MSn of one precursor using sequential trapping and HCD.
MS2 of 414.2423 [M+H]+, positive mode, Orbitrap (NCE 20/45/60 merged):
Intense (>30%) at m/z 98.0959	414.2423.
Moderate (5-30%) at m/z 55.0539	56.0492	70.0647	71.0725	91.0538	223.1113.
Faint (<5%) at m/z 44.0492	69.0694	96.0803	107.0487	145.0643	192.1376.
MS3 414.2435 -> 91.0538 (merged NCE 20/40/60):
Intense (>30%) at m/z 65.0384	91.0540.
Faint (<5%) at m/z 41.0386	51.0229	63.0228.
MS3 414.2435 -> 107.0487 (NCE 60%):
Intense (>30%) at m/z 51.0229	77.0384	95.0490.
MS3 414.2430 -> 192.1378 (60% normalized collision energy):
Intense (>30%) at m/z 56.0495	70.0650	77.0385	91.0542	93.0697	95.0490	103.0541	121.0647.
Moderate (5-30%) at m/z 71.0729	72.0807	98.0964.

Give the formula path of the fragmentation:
C28H32NO2+ -(C21H25NO2)-> C7H7+
C28H32NO2+ -(C21H25NO)-> C7H7O+
C28H32NO2+ -(C16H14O)-> C12H18NO+
Give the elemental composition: C28H31NO2
Structure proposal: Oc1ccc2c(c1)CCC(c1ccccc1)C2c1ccc(OCCN2CCCC2)cc1
Compound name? Lasofoxifene
